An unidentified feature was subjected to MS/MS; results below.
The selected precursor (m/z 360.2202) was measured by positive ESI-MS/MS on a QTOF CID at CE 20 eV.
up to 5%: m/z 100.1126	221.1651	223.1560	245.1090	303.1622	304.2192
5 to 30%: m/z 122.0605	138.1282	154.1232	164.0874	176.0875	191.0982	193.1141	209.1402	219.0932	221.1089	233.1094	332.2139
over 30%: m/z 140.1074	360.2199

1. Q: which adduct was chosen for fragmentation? [M+H]+
2. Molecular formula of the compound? C19H26FN5O
3. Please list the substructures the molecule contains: amide; aniline nitrogen; benzene ring; piperazine; aryl fluoride
4. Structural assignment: CC(C)CCn1cc(C(=O)N2CCN(c3cccc(F)c3)CC2C)nn1
5. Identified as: 4-(3-fluorophenyl)-2-methyl-1-[1-(3-methylbutyl)-1H-1,2,3-triazole-4-carbonyl]piperazine
